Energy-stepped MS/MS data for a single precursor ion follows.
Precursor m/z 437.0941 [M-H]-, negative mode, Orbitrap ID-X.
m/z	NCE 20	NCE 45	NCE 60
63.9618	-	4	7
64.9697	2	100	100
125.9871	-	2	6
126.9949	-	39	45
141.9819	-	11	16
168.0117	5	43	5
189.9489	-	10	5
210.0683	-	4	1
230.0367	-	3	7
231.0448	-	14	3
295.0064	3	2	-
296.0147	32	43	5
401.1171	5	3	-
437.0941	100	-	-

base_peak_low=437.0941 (C20H22ClN2O5S-); base_peak_high=64.9697 (HO2S-)
{"fragments": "296.0147 C13H11ClNO3S-; 189.9489 C6H3ClO3S-; 168.0117 C7H6NO2S-; 64.9697 HO2S-", "formula": "C20H23ClN2O5S", "smiles": "C(Oc1ccc(S(=O)(=O)NCc2ccccc2)cc1Cl)C(=O)NCC1CCCO1"}
